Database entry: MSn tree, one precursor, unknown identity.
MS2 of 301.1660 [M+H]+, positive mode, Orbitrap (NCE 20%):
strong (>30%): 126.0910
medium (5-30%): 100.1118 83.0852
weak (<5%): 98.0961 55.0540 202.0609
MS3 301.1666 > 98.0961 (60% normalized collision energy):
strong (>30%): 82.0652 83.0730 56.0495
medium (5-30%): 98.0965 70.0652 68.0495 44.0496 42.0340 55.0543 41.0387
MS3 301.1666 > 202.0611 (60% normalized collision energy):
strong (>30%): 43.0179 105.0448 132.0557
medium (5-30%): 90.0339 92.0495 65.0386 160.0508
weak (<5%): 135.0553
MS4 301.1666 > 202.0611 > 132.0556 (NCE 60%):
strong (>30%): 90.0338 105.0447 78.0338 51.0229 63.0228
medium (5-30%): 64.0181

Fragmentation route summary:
C16H21N4O2+ -(C10H9N3O2)-> C6H12N+
C16H21N4O2+ -(C6H13N)-> C10H8N3O2+ -(C3H2O2)-> C7H6N3+
FORMULA	C16H20N4O2
SMILES	N1(C(=O)Nc2ccccc2-c2noc(C)n2)CCCCCC1
